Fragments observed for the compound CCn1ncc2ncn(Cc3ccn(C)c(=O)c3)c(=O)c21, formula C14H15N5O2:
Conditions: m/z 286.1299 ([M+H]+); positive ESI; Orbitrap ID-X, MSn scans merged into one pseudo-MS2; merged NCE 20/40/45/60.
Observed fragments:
m/z=286.1302 | rel=1000 | ion=C14H16N5O2+ / m/z=94.0649 | rel=942 | ion=C6H8N+ / m/z=123.0677 | rel=188 | ion=C7H9NO+
m/z=53.0385 | rel=121 / m/z=258.0986 | rel=86 | ion=C12H12N5O2+ / m/z=52.0307 | rel=78
m/z=93.0571 | rel=47 | ion=C6H7N+ / m/z=122.0599 | rel=45 | ion=C7H8NO+ / m/z=42.0338 | rel=44
m/z=67.0541 | rel=42 / m/z=80.0494 | rel=38 | ion=C5H6N+ / m/z=65.0385 | rel=33
